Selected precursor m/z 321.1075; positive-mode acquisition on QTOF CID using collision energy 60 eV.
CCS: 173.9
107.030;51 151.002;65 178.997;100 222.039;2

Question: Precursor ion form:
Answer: [M+H]+
Question: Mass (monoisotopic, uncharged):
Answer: 320.0995
Question: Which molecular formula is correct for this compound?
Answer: C16H17FN2O2S
Question: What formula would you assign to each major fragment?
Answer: 178.997 C9H4FOS+; 151.002 C8H4FS+
Question: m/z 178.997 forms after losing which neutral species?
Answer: C7H14N2O
Question: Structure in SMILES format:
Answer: CCCC1C(=O)NCCN1C(=O)c1cc2cc(F)ccc2s1
